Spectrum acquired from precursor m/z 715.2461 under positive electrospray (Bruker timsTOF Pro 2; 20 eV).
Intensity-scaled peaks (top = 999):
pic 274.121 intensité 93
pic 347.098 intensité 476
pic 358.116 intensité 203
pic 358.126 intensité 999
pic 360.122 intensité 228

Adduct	[2M+H]+
Neutral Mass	357.1181
Formula	C15H23N3O3S2
Precursor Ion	C30H47N6O6S4+
Smiles	CS(=O)(=O)N1CCCC1CNC(=O)N1CCCC1c1cccs1
